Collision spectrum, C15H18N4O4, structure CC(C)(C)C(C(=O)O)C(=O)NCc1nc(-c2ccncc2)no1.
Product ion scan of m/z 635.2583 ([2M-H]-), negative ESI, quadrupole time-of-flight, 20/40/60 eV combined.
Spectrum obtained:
DOMINANT (30-100%): m/z 273.137 [C14H17N4O2-] 317.126 [C15H17N4O4-]
INTERMEDIATE (5-30%): m/z 114.092 [C6H12NO-] 142.087 [C7H12NO2-] 154.087 [C8H12NO2-]
MINOR (0-5%): m/z 169.099
CCS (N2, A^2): 247.5
